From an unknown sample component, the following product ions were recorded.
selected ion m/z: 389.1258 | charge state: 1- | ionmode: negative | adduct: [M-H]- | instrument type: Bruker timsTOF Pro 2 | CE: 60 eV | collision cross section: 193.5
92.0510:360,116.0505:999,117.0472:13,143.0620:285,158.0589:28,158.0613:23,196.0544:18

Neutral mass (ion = [M-H]-): 389.1258 + 1.0073 = 390.1331 Da.
Within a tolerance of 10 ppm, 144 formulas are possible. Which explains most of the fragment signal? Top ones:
C21H18N4O4 +0.7 ppm, 100%
C14H18N10O2S -1.1 ppm, 100%
C14H15F5N8 -2.3 ppm, 100%
Equally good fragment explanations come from C21H18N4O4 and C14H15F5N8. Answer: C21H18N4O4, with +0.7 ppm error and RDBE 15.
Taking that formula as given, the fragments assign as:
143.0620 C9H7N2-, loss of C12H10N2O4
116.0505 C8H6N-, loss of C13H11N3O4
The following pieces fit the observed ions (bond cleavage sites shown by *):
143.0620 *c1cc(*)n(-c2ccccc2)n1
Solution: 2-(5-carbamoyl-1-phenyl-1H-pyrazole-3-carbonyl)-1,2,3,4-tetrahydroisoquinoline-3-carboxylic acid (C21H18N4O4), SMILES NC(=O)c1cc(C(=O)N2Cc3ccccc3CC2C(=O)O)nn1-c1ccccc1.
